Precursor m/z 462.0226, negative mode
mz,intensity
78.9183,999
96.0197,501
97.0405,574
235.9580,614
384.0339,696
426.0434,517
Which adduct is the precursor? [M+Cl]-. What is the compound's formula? C20H18BrN3O3. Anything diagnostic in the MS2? 78.9183 = bromide. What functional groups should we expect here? amide; benzene ring; aryl bromide. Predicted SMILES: Cc1cc(NC(=O)C(Cc2ccccc2)NC(=O)c2cccc(Br)c2)no1. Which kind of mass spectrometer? Orbitrap ID-X, MSn scans merged into one pseudo-MS2. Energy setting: stepped or merged NCE 15/20/40/60.
